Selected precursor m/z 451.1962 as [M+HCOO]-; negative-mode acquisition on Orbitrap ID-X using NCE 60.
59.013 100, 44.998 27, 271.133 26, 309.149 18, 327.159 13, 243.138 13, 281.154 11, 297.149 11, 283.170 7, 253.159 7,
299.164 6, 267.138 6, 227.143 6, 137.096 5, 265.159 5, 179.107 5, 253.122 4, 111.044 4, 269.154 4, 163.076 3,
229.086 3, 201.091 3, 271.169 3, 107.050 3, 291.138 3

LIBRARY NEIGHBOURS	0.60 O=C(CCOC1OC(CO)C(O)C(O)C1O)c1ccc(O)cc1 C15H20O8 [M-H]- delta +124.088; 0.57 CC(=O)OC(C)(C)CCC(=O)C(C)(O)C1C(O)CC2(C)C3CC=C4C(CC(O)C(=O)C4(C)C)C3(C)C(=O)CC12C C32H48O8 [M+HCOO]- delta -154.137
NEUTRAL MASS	406.1992
CANDIDATE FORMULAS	C17H31ClN4O5 (-0.7 ppm), C22H30O7 (-2.8 ppm), C16H28F2N6O2S (+4.3 ppm); 51 CHNOPSFCl formulas within 5 ppm
FORMULA	C22H30O7
CLASS	Lipids and lipid-like molecules / Prenol lipids
NAME	Lasiokaurin
SMILES	C=C1C(=O)C23C(O)C1CCC2C12COC3(O)C(O)C1C(C)(C)CCC2OC(C)=O
